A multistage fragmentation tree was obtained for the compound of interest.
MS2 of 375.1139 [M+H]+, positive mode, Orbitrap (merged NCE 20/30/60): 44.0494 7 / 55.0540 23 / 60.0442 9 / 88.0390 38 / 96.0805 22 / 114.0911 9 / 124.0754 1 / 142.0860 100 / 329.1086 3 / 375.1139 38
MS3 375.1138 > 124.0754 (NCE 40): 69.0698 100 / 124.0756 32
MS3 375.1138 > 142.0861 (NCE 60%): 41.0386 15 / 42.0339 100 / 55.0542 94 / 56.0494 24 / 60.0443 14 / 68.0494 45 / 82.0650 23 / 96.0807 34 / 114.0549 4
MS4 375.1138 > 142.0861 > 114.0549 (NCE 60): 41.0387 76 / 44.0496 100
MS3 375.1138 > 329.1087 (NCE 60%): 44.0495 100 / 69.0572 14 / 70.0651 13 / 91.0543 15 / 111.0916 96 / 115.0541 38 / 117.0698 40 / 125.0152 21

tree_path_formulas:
C16H24ClN2O4S+ -(C9H14ClNO3S)-> C7H10NO+
C16H24ClN2O4S+ -(C9H12ClNO2S)-> C7H12NO2+ -(C2H4)-> C5H8NO2+
C16H24ClN2O4S+ -(CH2O2)-> C15H22ClN2O2S+
- Give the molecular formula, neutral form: C16H23ClN2O4S
- Which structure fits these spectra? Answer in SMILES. CC(C)c1ccc(Cl)c(S(=O)(=O)NC2CCN(CC(=O)O)CC2)c1
